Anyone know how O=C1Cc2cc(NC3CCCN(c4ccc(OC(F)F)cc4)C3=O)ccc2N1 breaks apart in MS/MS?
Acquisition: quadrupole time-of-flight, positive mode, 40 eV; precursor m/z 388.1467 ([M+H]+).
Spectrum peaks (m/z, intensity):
120.0686 21
148.0636 100
159.0553 5
173.1077 11
185.0718 5
201.1027 72
212.0885 76
370.1370 9
CCS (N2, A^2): 200.6
